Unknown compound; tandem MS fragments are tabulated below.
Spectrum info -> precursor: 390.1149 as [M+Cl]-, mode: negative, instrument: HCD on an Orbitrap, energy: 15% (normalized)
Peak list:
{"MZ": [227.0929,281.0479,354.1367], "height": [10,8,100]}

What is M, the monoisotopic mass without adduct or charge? 355.1451
State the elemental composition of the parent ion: C20H22Cl2N3O-
Give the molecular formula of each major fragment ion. 354.1367 C20H21ClN3O-; 281.0479 C16H10ClN2O-
Annotation, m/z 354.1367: C20H21ClN3O-
What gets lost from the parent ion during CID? ClH (hydrogen chloride) to 354.1367
Write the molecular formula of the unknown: C20H22ClN3O
Total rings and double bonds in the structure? 11
What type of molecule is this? Quinolines and derivatives / Aminoquinolines and derivatives
Functional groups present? phenol; tertiary amine; aniline nitrogen; benzene ring; pyridine; aryl chloride
Structure, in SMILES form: c1(Cl)ccc2c(Nc3ccc(O)c(CN(CC)CC)c3)ccnc2c1
Known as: amodiaquine
